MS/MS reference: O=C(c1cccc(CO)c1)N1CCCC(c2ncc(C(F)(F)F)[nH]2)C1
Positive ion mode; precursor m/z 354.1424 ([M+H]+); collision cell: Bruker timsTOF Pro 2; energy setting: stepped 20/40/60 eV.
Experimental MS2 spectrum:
89.0397|47;
91.0553|3;
107.0503|13;
119.0501|10;
135.0450|100 C8H7O2+;
336.1333|30 C17H17F3N3O+;
354.1436|86 C17H19F3N3O2+
Ion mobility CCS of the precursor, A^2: 180.2
